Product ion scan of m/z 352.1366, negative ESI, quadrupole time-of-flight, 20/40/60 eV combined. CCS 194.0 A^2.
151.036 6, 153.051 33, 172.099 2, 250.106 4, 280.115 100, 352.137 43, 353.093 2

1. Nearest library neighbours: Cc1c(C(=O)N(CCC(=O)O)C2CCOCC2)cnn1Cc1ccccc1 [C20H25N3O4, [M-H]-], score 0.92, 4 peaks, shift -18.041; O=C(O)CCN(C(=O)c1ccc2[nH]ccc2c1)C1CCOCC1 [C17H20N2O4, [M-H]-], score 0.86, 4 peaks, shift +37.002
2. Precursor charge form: [M-H]-
3. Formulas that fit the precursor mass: C18H21F2NO4 (0.0 ppm), C9H23F3N5O4P (-0.3 ppm), C13H24FN3O5S (+5.1 ppm), C16H26F3NS2 (-5.7 ppm); 59 CHNOPSFCl formulas within 10 ppm
4. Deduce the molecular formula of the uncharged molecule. C18H21F2NO4
5. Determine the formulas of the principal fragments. 280.115 C15H16F2NO2-; 153.051 C9H7F2-; 151.036 C9H5F2-
6. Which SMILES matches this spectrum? O=C(O)CCN(C(=O)C1CC1c1ccc(F)c(F)c1)C1CCOCC1
